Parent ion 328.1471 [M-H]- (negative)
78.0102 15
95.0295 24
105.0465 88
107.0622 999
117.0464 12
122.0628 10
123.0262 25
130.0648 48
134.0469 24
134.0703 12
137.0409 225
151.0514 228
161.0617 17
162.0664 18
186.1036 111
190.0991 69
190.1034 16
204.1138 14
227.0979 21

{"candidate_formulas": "C20H24ClNO (-0.8 ppm), C18H20FN3O2 (+1.3 ppm), C13H20F5N3O (+5.2 ppm), C11H25F2N5S2 (+7.4 ppm), C13H18F3N7 (-9.7 ppm); 39 CHNOPSFCl formulas within 10 ppm", "formula": "C18H20FN3O2", "rdbe": "10", "groups": "amide; benzene ring; morpholine; pyrazole; aryl fluoride", "smiles": "C1C(c2ccc(F)cc2)OC(C)CN1C(=O)c1n[nH]c2c1CCC2", "instrument": "Bruker timsTOF Pro 2", "collision_energy": "40 eV", "ccs": "183.8"}
